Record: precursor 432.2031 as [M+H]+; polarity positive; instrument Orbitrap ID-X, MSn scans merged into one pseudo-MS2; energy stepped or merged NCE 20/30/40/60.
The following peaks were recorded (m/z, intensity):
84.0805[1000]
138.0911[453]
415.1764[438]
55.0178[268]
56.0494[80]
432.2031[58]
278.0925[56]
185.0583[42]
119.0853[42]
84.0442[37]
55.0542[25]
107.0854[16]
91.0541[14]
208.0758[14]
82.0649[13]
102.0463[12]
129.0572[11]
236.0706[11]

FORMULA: C24H25N5O3
SMILES: C=CC(=O)N1CCCC(n2nc(-c3ccc(Oc4ccccc4)cc3)c(C(N)=O)c2N)C1
NAME: Btk inhibitor 2
